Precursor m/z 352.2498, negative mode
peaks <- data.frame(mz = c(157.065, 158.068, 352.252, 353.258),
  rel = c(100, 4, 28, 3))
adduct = [M-H]-
formula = C21H31N5
fragments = 157.065 C9H7N3-
groups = secondary amine, tertiary amine, benzene ring, piperidine
smiles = c1ccc(C(NC2CCN(CC3CCCCC3)CC2)c2nnc[nH]2)cc1
instrument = Bruker timsTOF Pro 2
collision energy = 40 eV
ccs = 205.2
